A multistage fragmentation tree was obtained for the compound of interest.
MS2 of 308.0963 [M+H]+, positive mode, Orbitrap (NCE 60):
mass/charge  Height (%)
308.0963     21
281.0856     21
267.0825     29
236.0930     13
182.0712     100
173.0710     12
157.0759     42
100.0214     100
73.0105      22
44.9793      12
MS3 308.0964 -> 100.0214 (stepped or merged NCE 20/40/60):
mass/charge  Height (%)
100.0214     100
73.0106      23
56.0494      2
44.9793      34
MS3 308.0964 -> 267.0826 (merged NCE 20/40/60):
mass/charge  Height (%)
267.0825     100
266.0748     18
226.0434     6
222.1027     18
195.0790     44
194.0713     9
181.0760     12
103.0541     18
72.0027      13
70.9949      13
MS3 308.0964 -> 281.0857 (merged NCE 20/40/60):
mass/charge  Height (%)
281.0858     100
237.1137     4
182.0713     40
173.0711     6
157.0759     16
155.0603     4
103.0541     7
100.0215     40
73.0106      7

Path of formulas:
C16H14N5S+ -(C12H8N4)-> C4H6NS+
C16H14N5S+ -(CHN2)-> C15H13N3S+
C16H14N5S+ -(CHN)-> C15H13N4S+
{"formula": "C16H13N5S", "smiles": "Cc1csc(-c2c(N)nn3c(-c4ccccc4)ccnc23)n1"}
